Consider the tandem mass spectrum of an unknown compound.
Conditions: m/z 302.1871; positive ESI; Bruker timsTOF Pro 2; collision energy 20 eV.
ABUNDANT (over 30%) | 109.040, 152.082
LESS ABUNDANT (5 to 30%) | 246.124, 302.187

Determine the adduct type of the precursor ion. [M+H]+. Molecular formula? C17H23N3O2. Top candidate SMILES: Cn1cc(C(=O)NCCOc2ccc(C(C)(C)C)cc2)cn1.
